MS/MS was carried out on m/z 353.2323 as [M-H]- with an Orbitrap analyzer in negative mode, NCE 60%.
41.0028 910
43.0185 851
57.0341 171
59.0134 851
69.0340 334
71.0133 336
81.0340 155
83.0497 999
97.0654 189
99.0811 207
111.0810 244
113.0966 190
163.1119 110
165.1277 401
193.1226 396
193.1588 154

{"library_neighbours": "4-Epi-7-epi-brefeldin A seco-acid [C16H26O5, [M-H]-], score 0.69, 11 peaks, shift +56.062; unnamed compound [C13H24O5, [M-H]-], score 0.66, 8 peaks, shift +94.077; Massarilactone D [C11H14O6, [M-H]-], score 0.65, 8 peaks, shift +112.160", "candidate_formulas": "C18H36F2O2S (-2.3 ppm), C20H34O5 (-3.0 ppm), C16H30F4N4 (-3.1 ppm), C18H33F3O3 (+3.9 ppm); 12 CHNOPSFCl formulas within 5 ppm", "formula": "C20H34O5", "fragments": "83.0497 C5H7O-; 43.0185 C2H3O-; 41.0028 C2HO-", "class": "Fatty Acyls / Eicosanoids", "groups": "carboxylic acid; alcohol", "smiles": "C(C=CCCCC(=O)O)C1C(O)CC(O)C1C=CC(O)CCCCC", "name": "(Z)-7-[(1R,3R,5S)-3,5-dihydroxy-2-[(E,3S)-3-hydroxyoct-1-enyl]cyclopentyl]hept-5-enoic acid"}
